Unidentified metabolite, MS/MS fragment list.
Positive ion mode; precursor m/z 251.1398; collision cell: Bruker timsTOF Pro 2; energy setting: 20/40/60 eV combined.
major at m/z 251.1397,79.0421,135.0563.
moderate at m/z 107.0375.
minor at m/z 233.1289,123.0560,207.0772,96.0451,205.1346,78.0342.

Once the [M+H]+ adduct is accounted for, M = 251.1398 - 1.0073 = 250.1325 Da.
With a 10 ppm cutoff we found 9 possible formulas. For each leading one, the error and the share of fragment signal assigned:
C13H18N2O3 +3.1 ppm, 100%
C11H20F2N2S +4.0 ppm, 48%
C11H15FN6 -6.8 ppm, 88%
C7H19N6O2P +7.2 ppm, 59%
Result: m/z 107.0375 explained (C6H5NO+, C13H18N2O3); not explained (C11H15FN6).
Fragment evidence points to C13H18N2O3; deviation +3.1 ppm, 6 rings plus double bonds.
MS2 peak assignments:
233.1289 C13H17N2O2+, loss of water (H2O)
135.0563 C7H7N2O+, loss of C6H12O2
107.0375 C6H5NO+, loss of C7H14NO2
79.0421 C5H5N+, loss of C8H14NO3
Identified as 2-ethyl-2-{[(pyridin-4-yl)formamido]methyl}butanoic acid (C13H18N2O3); SMILES: c1cc(C(=O)NCC(CC)(CC)C(=O)O)ccn1
